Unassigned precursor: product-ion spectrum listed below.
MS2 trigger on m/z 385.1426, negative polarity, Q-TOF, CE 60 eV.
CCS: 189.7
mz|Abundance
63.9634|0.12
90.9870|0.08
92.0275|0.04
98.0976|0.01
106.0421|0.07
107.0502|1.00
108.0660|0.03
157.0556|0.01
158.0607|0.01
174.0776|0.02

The [M+HCOO]- assignment implies a neutral mass of 385.1426 - 44.9982 = 340.1444 Da.
Mass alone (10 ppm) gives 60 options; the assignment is C16H24N2O4S, error -3.8 ppm, RDBE 6.
Fragment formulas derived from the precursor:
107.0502 C7H7O-, loss of C10H18N2O5S
106.0421 C7H6O-, loss of C10H19N2O5S
92.0275 C6H4O-, loss of C11H21N2O5S
90.9870 C2H3O2S-, loss of C15H22N2O4
63.9634 O2S-, loss of C17H25N2O4
Substructure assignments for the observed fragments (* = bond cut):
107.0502 *Oc1cccc(C)c1
106.0421 *Oc1cccc(C)c1
92.0275 *Oc1cccc(*)c1
These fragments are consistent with 7-methyl-N-[2-(3-methylphenoxy)ethyl]-1,1-dioxo-1lambda6,4-thiazepane-4-carboxamide, C16H24N2O4S (Cc1cccc(OCCNC(=O)N2CCC(C)S(=O)(=O)CC2)c1).
Why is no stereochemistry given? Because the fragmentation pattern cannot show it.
